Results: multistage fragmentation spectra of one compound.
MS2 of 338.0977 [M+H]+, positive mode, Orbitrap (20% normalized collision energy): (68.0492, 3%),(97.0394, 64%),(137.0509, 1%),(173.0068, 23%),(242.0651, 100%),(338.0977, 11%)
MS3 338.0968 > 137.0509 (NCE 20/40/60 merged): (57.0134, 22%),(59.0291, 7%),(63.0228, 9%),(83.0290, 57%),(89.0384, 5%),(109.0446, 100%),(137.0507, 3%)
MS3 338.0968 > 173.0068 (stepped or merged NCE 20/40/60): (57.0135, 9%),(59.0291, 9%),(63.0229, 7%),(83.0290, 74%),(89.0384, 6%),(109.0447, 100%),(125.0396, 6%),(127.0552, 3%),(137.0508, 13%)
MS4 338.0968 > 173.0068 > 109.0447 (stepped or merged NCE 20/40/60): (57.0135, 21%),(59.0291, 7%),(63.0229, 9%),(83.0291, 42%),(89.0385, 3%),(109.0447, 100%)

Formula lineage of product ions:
C15H17FN3O3S+ -(C8H11N3O)-> C7H6FO2S+ -(O2S)-> C7H6F+
{"formula": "C15H16FN3O3S", "smiles": "Cc1cc(F)ccc1S(=O)(=O)N1CCC(Oc2ccncn2)C1"}
